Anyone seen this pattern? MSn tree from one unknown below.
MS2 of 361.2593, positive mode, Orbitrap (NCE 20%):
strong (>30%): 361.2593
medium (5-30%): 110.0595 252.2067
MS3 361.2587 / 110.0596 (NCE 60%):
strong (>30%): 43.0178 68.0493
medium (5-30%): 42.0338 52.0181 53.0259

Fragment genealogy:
C20H33N4O2+, minus C14H25N3O gives C6H8NO+
Adduct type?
[M+H]+
What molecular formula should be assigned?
C20H32N4O2
What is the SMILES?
Cc1noc(C)c1CN1CCC(OCC#CCN2CCN(C)CC2)CC1
